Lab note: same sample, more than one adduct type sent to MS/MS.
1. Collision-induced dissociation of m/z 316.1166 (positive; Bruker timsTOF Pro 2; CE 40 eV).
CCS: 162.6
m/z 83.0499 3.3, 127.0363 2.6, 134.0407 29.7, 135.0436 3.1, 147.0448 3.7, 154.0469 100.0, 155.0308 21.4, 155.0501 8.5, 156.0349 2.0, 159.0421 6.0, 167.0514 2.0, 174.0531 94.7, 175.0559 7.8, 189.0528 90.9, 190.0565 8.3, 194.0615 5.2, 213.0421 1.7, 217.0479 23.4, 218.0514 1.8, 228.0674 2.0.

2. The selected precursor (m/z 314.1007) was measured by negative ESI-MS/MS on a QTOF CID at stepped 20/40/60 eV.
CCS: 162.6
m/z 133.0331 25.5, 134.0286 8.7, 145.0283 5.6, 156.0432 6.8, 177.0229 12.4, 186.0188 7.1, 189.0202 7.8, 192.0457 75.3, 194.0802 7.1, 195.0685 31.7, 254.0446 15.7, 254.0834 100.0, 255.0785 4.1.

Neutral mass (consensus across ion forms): 315.1093 from 316.1166 as [M+H]+, 315.1080 from 314.1007 as [M-H]-
- Neutral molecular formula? C15H16F3NO3
- Major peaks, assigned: from the [M+H]+ precursor, 217.0479 C10H8F3O2+, 194.0615 C10H9FNO2+, 189.0528 C9H8F3O+, 174.0531 C8H7F3N+, 159.0421 C8H6F3+
- Deduced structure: FC(F)(F)c1ccccc1C(NC(=O)C1CCC1)C(=O)OC
